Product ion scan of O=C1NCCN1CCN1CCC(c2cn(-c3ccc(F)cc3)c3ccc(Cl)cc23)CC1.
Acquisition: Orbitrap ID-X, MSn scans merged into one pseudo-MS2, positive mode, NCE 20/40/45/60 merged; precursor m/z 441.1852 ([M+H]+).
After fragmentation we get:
strong (>30%): 113.0707
medium (5-30%): 42.0338 70.0286 70.0649 71.0601 441.1847
weak (<5%): 44.0495 68.0493
